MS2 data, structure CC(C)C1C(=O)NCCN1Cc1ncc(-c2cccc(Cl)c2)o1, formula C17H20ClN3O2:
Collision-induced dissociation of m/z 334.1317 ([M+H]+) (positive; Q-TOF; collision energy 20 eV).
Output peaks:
abundant [above 30% of base peak]: 306.137 [C16H21ClN3O+]	192.021 [C10H7ClNO+]	127.123 [C7H15N2+]
less abundant [5-30%]: 155.118 [C8H15N2O+]	137.016	235.064 [C12H12ClN2O+]
low abundance [below 5%]: 334.132 [C17H21ClN3O2+]	114.115 [C6H14N2+]	142.110 [C7H14N2O+]	180.021 [C9H7ClNO+]
